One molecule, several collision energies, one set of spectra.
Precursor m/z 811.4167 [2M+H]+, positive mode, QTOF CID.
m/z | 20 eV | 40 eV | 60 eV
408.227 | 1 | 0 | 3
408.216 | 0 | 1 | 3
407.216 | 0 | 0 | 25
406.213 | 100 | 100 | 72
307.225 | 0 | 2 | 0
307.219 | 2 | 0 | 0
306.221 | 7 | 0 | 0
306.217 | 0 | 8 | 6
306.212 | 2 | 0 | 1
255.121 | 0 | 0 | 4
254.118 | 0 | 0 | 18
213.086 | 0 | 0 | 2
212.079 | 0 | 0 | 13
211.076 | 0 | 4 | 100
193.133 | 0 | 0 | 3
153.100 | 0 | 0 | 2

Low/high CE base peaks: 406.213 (C24H28N3O3+) / 211.076 (C14H11O2+).
Formula	C24H27N3O3
Name	4-{6-methoxy-[1,1'-biphenyl]-3-carbonyl}-3-(1,3,5-trimethyl-1H-pyrazol-4-yl)morpholine
Smiles	COc1ccc(C(=O)N2CCOCC2c2c(C)nn(C)c2C)cc1-c1ccccc1
